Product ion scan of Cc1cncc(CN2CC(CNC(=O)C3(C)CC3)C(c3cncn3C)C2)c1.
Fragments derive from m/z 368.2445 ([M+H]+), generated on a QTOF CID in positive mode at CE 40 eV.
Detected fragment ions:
77.0391	6	C6H5+
79.0552	6
83.0501	28	C5H7O+
83.0616	6	C4H7N2+
93.0578	8	C6H7N+
95.0609	12	C5H7N2+
106.0659	64	C7H8N+
108.0811	100	C7H10N+
135.0917	17	C8H11N2+
147.0930	4	C9H11N2+
150.1039	8	C8H12N3+
162.1033	72	C9H12N3+
234.1612	27	C13H20N3O+
261.1711	70	C14H21N4O+
368.2446	12	C21H30N5O+
Collision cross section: 198.6
